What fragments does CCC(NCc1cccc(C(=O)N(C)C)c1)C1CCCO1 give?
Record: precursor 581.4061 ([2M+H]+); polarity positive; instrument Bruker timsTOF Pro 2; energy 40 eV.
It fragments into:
Tall (> 30 %):
291.206 [C17H27N2O2+]
Medium (5–30 %):
162.092 [C10H12NO+]; 179.120
Short (≤ 5 %):
246.154; 113.095 [C7H13O+]
Collision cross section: 234.9
